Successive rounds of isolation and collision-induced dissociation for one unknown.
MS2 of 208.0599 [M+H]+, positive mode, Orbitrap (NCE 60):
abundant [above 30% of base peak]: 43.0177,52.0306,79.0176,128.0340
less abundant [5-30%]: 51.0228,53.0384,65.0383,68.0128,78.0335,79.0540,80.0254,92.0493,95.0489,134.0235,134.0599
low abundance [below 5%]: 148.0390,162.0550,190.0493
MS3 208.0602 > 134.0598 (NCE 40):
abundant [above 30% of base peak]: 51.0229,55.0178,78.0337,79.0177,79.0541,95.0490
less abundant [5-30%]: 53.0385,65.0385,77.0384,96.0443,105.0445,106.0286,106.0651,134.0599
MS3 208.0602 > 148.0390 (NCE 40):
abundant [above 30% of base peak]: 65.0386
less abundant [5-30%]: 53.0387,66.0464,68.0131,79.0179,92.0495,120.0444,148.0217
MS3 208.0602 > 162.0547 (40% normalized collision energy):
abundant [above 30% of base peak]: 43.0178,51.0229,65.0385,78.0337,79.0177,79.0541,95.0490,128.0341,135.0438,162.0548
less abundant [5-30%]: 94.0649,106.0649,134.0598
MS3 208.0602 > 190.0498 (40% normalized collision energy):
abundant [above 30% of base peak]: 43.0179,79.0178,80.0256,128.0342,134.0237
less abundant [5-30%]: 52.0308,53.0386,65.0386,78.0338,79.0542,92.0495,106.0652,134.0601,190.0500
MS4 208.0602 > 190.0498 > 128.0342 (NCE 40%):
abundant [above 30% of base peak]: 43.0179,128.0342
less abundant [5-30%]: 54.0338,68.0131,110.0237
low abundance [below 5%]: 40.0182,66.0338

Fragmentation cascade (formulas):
C10H10NO4+ -(C2H2O3)-> C8H8NO+
C10H10NO4+ -(C2H4O2)-> C8H6NO2+
C10H10NO4+ -(CH2O2)-> C9H8NO2+
C10H10NO4+ -(H2O)-> C10H8NO3+
Question: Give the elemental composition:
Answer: C10H9NO4
Question: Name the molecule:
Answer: 5-Methyl-2-(5-methyl-1,2-oxazol-3-yl)furan-3-carboxylic acid
Question: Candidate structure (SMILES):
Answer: Cc1cc(-c2oc(C)cc2C(=O)O)no1
